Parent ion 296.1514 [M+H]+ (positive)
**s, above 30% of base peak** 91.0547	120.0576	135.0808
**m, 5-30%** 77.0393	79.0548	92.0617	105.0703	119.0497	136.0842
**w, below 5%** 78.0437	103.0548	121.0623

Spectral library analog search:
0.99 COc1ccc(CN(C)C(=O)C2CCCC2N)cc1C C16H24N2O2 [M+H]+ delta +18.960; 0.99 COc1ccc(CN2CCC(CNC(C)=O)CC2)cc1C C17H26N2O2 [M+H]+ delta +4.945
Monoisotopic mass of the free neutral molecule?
295.1433
Formula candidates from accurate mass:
C8H19ClFN9 (+1.8 ppm), C16H17N5O (+2.8 ppm), C12H23ClFN3O2 (-7.3 ppm), C13H21N5OS (-8.7 ppm), C14H27Cl2NO (-9.6 ppm); 20 CHNOPSFCl formulas within 10 ppm
Predicted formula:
C16H17N5O
MS2 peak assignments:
135.0808 C9H11O+, 119.0497 C8H7O+, 105.0703 C8H9+, 91.0547 C7H7+, 77.0393 C6H5+
Annotated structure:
COc1ccc(CNc2ncnc3nc(N)ccc23)cc1C
MS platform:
Bruker timsTOF Pro 2
Collision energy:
60 eV
CCS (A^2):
174.7
